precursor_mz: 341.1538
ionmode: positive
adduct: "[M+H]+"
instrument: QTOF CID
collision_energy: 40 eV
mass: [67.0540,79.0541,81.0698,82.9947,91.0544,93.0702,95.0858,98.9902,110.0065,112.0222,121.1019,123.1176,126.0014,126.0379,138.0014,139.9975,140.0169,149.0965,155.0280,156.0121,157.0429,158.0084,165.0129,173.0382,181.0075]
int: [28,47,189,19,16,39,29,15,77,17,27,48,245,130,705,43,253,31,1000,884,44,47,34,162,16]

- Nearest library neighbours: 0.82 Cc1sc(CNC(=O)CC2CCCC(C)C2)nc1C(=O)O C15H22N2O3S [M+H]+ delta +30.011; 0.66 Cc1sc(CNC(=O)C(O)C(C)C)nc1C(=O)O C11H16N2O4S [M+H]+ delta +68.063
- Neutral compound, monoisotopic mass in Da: 340.1457
- Formula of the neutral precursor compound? C16H24N2O4S
- Notes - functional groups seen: carboxylic acid; amide; alcohol; thiazole; long alkyl chain
- Which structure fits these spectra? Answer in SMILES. Cc1sc(CNC(=O)C(O)C2CCCCCCC2)nc1C(=O)O
- Title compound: 2-[(2-cyclooctyl-2-hydroxyacetamido)methyl]-5-methyl-1,3-thiazole-4-carboxylic acid
